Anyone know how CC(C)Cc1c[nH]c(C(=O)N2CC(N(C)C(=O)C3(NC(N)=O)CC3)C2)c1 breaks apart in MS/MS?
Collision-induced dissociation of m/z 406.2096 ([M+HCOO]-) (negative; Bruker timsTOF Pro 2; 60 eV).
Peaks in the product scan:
# High [above 30% of base peak]
122.0975 125.0356 165.1035 147.0932
# Mid [5-30%]
179.1193 82.0299 191.1184 113.0727 136.0640 137.0725 122.0498
# Low [below 5%]
177.1021 104.0385 120.0827 82.0679
